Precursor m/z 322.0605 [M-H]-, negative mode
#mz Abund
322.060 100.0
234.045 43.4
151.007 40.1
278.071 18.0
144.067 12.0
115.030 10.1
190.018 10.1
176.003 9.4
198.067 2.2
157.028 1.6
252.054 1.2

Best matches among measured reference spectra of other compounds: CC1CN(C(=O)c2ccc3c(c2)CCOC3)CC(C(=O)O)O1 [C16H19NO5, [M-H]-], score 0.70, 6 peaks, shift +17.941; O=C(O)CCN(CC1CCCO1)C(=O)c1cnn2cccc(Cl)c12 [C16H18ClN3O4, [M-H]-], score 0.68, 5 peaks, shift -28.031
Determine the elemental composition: C14H14ClN3O4
Give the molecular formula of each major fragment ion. 278.071 C13H13ClN3O2-, 234.045 C11H9ClN3O-, 151.007 C7H4ClN2-
What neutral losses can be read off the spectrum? CO2 (carbon dioxide) to 278.071
Elucidated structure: CC1CN(C(=O)c2cnn3cccc(Cl)c23)CC(C(=O)O)O1
Instrument: Bruker timsTOF Pro 2
Collision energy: stepped 20/40/60 eV
CCS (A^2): 178.3
